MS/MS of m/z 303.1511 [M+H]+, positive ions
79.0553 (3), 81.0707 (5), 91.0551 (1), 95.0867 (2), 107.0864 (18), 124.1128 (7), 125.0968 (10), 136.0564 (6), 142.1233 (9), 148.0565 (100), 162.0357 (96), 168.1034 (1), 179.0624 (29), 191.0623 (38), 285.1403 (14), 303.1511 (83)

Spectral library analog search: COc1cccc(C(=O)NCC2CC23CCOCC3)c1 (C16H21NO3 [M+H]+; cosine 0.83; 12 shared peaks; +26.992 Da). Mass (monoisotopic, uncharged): 302.1431. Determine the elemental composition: C17H19FN2O2. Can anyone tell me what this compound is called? rac-N-{[(3aR,6aR)-hexahydro-2H-cyclopenta[b]furan-3a-yl]methyl}-4-fluoro-1H-indole-2-carboxamide. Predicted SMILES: O=C(NCC12CCCC1OCC2)c1cc2c(F)cccc2[nH]1. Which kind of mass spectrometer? Bruker timsTOF Pro 2. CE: 20 eV. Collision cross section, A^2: 172.0.
